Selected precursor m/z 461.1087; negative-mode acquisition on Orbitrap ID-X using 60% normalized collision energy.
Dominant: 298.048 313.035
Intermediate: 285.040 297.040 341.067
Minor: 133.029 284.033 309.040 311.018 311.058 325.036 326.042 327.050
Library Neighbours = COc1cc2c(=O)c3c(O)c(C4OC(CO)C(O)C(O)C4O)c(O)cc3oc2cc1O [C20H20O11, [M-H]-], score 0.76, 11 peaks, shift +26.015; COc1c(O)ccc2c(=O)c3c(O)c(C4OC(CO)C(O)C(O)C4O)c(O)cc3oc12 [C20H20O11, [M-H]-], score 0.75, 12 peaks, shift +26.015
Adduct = [M-H]-
Formula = C22H22O11
Class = Phenylpropanoids and polyketides > Flavonoids
Np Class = Shikimates and Phenylpropanoids / Flavonoids
Name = Swertiajaponin
Smiles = COc1cc2oc(-c3ccc(O)c(O)c3)cc(=O)c2c(O)c1C1OC(CO)C(O)C(O)C1O
Reported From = Swertia japonica, Swertia leducii and 5 more
